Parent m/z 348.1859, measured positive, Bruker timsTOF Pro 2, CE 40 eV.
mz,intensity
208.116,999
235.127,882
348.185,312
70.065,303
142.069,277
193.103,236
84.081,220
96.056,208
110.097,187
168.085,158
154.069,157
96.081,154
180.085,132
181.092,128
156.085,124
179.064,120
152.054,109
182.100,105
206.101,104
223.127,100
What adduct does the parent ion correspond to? [M+H]+
Assigned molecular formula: C17H25N5OS
Which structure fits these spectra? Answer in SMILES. CC(C(=O)N1CCCCC1c1nc(C(C)(C)C)cs1)n1cncn1
